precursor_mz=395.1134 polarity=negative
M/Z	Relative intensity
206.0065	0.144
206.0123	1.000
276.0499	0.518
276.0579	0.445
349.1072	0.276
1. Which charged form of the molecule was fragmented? [M+HCOO]-
2. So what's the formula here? C16H19ClN4O3
3. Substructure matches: amide, alcohol, benzene ring, piperidine, aryl chloride
4. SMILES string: CNC(=O)CC1(O)CCCN(c2nc(-c3cccc(Cl)c3)no2)C1
5. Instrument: Bruker timsTOF Pro 2
6. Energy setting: stepped 20/40 eV
7. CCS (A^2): 197.8
